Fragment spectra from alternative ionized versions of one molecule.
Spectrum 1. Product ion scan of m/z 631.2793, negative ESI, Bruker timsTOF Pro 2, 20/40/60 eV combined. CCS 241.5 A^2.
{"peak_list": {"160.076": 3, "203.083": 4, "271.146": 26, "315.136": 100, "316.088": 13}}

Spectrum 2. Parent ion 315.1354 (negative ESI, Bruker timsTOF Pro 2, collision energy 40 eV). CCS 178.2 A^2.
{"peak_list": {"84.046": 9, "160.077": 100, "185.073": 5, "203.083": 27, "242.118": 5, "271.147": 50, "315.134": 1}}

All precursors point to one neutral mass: 316.1433 from 631.2793 as [2M-H]-; 316.1427 from 315.1354 as [M-H]-.
Empirical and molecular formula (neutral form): C17H20N2O4. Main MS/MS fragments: from the [2M-H]- precursor, 315.136 C17H19N2O4-, 271.146 C16H19N2O2-, 203.083 C11H11N2O2-. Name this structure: 3-methyl-1-[3-(2-oxopyrrolidin-1-yl)benzoyl]pyrrolidine-3-carboxylic acid. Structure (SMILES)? CC1(C(=O)O)CCN(C(=O)c2cccc(N3CCCC3=O)c2)C1.
